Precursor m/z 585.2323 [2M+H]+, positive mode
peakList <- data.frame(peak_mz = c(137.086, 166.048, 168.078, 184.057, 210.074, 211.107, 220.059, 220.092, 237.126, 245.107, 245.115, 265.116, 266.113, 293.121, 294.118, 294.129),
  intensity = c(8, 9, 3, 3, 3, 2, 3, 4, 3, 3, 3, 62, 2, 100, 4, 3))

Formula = C14H14F2N4O
Fragments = 293.121 C14H15F2N4O+
Smiles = O=C1CCCCN1Cc1cn(-c2cccc(F)c2F)nn1
Instrument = Bruker timsTOF Pro 2
Collision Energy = 40 eV
Ccs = 225.8
